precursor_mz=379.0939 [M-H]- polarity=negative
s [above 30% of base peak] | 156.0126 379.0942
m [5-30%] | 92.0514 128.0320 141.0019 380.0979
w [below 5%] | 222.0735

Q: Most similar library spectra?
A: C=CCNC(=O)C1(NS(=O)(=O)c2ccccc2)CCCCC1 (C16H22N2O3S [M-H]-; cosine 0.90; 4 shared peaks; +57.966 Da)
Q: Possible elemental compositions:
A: C18H18F2N2O3S (+1.5 ppm), C10H25N2O9PS (-1.7 ppm), C11H22ClFN2O9 (+3.7 ppm), C11H21N6O5PS (-5.3 ppm); 165 CHNOPSFCl formulas within 10 ppm
Q: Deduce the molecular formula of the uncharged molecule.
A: C18H18F2N2O3S
Q: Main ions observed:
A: 156.0126 C6H6NO2S-; 141.0019 C6H5O2S-; 128.0320 C6H4F2N-
Q: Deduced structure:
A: C1CC(C(=O)Nc2ccc(F)c(F)c2)CCN1S(=O)(=O)c1ccccc1
Q: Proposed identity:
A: 1-(benzenesulfonyl)-N-(3,4-difluorophenyl)piperidine-4-carboxamide
Q: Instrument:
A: Bruker timsTOF Pro 2
Q: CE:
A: stepped 20/40/60 eV
Q: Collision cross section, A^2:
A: 181.9
